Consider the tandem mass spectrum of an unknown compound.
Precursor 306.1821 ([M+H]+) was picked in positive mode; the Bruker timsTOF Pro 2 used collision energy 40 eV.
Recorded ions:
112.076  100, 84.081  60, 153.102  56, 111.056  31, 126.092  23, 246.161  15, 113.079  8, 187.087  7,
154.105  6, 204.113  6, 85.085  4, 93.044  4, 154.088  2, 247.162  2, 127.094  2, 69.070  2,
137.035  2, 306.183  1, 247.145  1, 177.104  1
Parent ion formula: C16H24N3O3+
Fragment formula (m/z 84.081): C5H10N+
Do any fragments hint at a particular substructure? 84.081 = tetrahydropyridinium (piperidine type)
Neutral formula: C16H23N3O3
What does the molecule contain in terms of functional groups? amide; pyridine; piperidine
Annotation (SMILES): CCCn1cc(NC(=O)C2CCCN(C(C)=O)C2)ccc1=O
Give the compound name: 1-acetyl-N-(6-oxo-1-propyl-1,6-dihydropyridin-3-yl)piperidine-3-carboxamide
